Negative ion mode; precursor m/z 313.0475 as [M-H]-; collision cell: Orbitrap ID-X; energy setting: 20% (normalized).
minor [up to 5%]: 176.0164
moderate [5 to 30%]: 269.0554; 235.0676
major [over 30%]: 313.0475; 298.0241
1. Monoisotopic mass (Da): 314.0548
2. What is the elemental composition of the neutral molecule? C16H14N2OS2
3. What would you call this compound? 2-methyl-N-[2-(methylsulfanyl)-1,3-benzothiazol-6-yl]benzamide
4. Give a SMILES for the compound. CSc1nc2ccc(NC(=O)c3ccccc3C)cc2s1
